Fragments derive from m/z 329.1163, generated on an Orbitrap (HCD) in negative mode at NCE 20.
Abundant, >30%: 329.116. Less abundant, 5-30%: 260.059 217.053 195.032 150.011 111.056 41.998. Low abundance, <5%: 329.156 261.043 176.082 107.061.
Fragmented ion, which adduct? [M-H]-. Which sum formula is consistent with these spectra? C17H19ClN4O. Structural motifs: amide, aniline nitrogen, benzene ring, piperazine, pyrazole, aryl chloride. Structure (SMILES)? O=C(c1cc(C2CC2)[nH]n1)N1CCN(c2ccc(Cl)cc2)CC1. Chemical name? 1-(4-CHLOROPHENYL)-4-(3-CYCLOPROPYL-1H-PYRAZOLE-5-CARBONYL)PIPERAZINE.
